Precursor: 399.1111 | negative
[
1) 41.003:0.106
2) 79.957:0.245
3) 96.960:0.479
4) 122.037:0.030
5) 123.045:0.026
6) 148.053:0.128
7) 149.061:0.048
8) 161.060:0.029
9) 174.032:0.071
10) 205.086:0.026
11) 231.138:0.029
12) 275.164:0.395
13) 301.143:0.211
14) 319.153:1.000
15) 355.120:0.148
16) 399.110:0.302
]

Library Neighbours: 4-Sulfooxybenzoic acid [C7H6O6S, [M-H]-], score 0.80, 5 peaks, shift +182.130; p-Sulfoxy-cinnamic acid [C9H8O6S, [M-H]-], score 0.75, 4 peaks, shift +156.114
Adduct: [M-H]-
Neutral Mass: 400.1192
Formula: C18H24O8S
Rdbe: 7
Class: Organic sulfuric acids and derivatives
Smiles: CC1CCCC(O)CCCC=Cc2cc(OS(=O)(=O)O)cc(O)c2C(=O)O1
Instrument: Orbitrap ID-X, MSn scans merged into one pseudo-MS2
Collision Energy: stepped or merged NCE 20/30/40/60
